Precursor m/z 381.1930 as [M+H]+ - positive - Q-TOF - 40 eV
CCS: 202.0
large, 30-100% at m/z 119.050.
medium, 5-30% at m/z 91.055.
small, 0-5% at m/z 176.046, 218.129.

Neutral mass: 380.1848. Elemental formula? C21H24N4O3. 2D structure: Cc1ccccc1C(=O)NC(CC(C)C)C(=O)Nc1cnc2onc(C)c2c1.
